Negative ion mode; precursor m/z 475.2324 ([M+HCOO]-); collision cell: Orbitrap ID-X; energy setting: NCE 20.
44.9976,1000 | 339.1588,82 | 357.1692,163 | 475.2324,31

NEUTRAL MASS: 430.2355
FORMULA: C25H34O6
FRAGMENTS: 357.1692 C21H25O5-; 339.1588 C21H23O4-; 44.9976 CHO2-
CLASS: Steroids and steroid derivatives / Hydroxysteroids
GROUPS: ketone, alcohol, steroid-type tetracycle
SMILES: CCCC1OC2CC3C4CCC5=CC(=O)C=CC5(C)C4C(O)CC3(C)C2(C(=O)CO)O1
NAME: budesonide
